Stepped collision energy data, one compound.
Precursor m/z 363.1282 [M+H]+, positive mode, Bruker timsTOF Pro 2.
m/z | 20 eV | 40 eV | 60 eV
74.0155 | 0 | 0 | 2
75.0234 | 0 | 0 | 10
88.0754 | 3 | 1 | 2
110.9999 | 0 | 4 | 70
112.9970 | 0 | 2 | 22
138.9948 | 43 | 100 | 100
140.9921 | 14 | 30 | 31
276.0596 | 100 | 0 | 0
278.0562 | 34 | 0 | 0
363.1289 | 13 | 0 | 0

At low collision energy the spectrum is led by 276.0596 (C15H12ClFNO+); at high energy, 138.9948 (C7H4ClO+) takes over.
- Which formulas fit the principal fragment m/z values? 276.0596 C15H12ClFNO+, 138.9948 C7H4ClO+, 110.9999 C6H4Cl+
- Molecular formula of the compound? C19H20ClFN2O2
- SMILES: O=C(NCC(c1ccc(F)cc1)N1CCOCC1)c1ccccc1Cl
